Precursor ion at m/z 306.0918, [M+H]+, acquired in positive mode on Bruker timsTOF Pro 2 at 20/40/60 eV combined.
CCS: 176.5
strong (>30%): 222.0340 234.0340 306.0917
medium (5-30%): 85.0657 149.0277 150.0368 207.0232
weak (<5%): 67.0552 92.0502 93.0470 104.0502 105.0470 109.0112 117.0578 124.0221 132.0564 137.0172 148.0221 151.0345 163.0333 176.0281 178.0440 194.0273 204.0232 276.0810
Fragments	276.0810 C13H14N3O2S+; 234.0340 C10H8N3O2S+; 222.0340 C9H8N3O2S+; 204.0232 C9H6N3OS+; 178.0440 C8H8N3S+; 176.0281 C8H6N3S+; 85.0657 C5H9O+; 67.0552 C5H7+
Formula	C14H15N3O3S
Smiles	O=C(O)c1cnc(C=Cc2ccnn2C2CCOCC2)s1
